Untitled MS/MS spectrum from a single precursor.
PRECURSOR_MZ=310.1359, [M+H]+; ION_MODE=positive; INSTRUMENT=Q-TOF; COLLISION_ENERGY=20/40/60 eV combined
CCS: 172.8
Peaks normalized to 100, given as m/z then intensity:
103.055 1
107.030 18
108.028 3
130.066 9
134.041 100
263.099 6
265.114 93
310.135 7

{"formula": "C18H16FN3O", "rdbe": "12", "groups": "amide, tertiary amine, nitrile, benzene ring, aryl fluoride", "smiles": "N#Cc1ccc(F)c(CN2Cc3ccccc3CC2C(N)=O)c1"}
